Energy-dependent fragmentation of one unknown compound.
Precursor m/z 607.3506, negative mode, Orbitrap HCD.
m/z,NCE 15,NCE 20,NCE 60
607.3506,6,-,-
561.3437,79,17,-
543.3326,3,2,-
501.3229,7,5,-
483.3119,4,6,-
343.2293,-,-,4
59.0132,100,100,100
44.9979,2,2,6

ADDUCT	[M+HCOO]-
FRAGMENTS	561.3437 C32H49O8-
FORMULA	C32H50O8
CLASS	Steroids and steroid derivatives / Cucurbitacins
NAME	Cucurbitacin IIa
SMILES	C12CC(O)C(O)C(C)(C)C1=CCC1C2(C)C(=O)CC2(C)C(C(C)(O)C(=O)CCC(C)(C)OC(C)=O)C(O)CC12C
MAIN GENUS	Hemsleya
